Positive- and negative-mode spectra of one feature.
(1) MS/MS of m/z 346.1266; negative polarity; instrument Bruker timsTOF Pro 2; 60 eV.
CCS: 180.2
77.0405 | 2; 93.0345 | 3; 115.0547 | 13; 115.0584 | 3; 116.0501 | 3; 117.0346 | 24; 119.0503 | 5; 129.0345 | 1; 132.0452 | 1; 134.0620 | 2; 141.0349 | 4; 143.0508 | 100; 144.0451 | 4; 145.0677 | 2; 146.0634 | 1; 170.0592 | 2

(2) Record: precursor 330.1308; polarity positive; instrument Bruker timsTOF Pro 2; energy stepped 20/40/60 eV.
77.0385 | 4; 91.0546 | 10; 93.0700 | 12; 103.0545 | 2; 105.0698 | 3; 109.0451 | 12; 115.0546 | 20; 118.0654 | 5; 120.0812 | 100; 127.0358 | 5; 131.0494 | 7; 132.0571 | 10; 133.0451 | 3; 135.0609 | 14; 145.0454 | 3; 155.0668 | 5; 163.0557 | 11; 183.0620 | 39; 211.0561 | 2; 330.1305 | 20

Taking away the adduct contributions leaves 347.1339 from 346.1266 as [M-H]-, 347.1341 from 330.1308 as [M+H-H2O]+.
Q: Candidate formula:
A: C19H19F2NO3
Q: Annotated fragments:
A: from the [M+H-H2O]+ precursor, 183.0620 C10H9F2O+; 135.0609 C9H8F+; 120.0812 C8H10N+; 115.0546 C9H7+; 109.0451 C7H6F+
Q: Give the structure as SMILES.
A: O=C(NCc1ccccc1CO)C1Cc2ccccc2OC1C(F)F
